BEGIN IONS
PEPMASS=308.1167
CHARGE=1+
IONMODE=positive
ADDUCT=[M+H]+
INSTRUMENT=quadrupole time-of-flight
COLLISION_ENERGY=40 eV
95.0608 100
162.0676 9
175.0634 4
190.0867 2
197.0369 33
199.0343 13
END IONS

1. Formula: C15H18ClN3O2
2. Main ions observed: 197.0369 C10H10ClO2+, 95.0608 C5H7N2+
3. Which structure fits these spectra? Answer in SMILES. C(NCCc1cc(Cl)c2c(c1)OCCO2)c1c[nH]nc1C
